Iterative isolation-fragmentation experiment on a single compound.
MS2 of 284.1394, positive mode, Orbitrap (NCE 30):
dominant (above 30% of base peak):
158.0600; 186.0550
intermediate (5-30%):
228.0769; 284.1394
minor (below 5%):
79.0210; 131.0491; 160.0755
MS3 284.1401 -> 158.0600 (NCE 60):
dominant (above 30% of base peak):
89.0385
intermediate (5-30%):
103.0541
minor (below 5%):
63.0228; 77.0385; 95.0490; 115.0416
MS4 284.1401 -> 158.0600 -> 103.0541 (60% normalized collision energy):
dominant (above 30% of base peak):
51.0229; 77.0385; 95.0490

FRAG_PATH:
C16H18N3O2+ -(C6H10N2O)-> C10H8NO+ -(C2HNO)-> C8H7+
- Ionization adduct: [M+H]+
- Assigned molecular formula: C16H17N3O2
- What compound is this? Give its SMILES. CC(C)Cc1noc(-c2cc3ccccc3c(=O)n2C)n1
